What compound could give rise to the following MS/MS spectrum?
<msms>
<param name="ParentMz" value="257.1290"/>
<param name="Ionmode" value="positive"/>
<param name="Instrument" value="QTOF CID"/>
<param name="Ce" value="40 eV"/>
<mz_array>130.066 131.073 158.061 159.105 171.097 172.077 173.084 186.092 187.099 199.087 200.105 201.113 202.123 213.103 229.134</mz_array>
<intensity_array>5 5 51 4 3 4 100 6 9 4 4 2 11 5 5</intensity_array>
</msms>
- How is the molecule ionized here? [M+H]+
- Give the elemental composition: C15H16N2O2
- Top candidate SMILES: c12ccc(OC)cc1c(C(=O)NC1CC1)cc(C)n2
